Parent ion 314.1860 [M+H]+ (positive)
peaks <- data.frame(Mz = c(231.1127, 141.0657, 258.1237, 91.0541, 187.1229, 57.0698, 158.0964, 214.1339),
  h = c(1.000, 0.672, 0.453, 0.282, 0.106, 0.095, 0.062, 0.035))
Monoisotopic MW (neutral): 313.1790. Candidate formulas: C18H23N3O2 (-1.0 ppm), C13H24ClN7 (+1.8 ppm), C10H25ClFN7O (-1.9 ppm); 13 CHNOPSFCl formulas within 5 ppm. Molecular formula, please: C18H23N3O2. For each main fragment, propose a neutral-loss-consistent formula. 258.1237 C14H16N3O2+, 231.1127 C13H15N2O2+, 91.0541 C7H7+. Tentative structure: CC(C)(C)OC(=O)N1CC2CC1C(C#N)N2Cc1ccccc1. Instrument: Orbitrap ID-X. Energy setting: 20% (normalized).
